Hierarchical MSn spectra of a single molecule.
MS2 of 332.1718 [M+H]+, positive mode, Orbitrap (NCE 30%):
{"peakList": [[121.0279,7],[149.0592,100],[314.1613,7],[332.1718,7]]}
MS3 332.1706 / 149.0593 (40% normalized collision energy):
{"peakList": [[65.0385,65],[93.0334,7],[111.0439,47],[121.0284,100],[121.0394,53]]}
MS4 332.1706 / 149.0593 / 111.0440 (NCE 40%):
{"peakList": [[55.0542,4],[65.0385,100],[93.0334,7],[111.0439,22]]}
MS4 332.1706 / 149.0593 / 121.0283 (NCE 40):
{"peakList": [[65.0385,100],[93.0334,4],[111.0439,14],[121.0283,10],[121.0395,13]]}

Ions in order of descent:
C16H22N5O3+, minus C7H13N5O gives C9H9O2+, minus C3H2 gives C6H7O2+
C16H22N5O3+, minus C7H13N5O gives C9H9O2+, minus C2H4 gives C7H5O2+
Question: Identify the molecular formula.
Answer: C16H21N5O3
Question: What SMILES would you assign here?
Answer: CCOc1ccc(C(=O)NCc2nc(OC)nc(N(C)C)n2)cc1
